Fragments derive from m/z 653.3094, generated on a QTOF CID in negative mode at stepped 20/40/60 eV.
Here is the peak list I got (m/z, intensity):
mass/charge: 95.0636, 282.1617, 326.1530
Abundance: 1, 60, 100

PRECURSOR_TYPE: [2M-H]-. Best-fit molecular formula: C18H21N3O3. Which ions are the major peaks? 326.1530 C18H20N3O3-, 282.1617 C17H20N3O-. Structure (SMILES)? CCc1cc(C(=O)N2CCC(c3ccccc3C(=O)O)CC2)n[nH]1.
